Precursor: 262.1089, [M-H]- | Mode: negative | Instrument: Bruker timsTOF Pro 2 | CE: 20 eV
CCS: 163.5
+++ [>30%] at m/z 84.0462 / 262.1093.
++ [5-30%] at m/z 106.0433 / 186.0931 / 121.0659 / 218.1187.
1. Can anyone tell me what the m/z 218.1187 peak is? C13H16NO2-
2. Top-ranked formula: C14H17NO4
3. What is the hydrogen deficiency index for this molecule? 7
4. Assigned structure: COc1ccccc1CCNC(=O)C1(C(=O)O)CC1
5. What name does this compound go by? 1-{[2-(2-methoxyphenyl)ethyl]carbamoyl}cyclopropane-1-carboxylic acid
